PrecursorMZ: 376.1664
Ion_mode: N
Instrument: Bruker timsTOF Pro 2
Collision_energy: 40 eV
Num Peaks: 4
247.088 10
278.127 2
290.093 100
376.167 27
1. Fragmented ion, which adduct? [M-H]-
2. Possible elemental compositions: C12H21F2N9O3 (+0.4 ppm), C22H23N3O3 (-0.7 ppm), C16H28ClN3O5 (+5.1 ppm); 73 CHNOPSFCl formulas within 10 ppm
3. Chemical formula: C22H23N3O3
4. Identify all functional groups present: amide, methoxy, benzene ring, pyrazole
5. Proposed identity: (2S)-N-[3-(2-methoxyphenyl)-1-(4-methylphenyl)-1H-pyrazol-5-yl]oxolane-2-carboxamide
6. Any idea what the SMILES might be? COc1ccccc1-c1cc(NC(=O)C2CCCO2)n(-c2ccc(C)cc2)n1
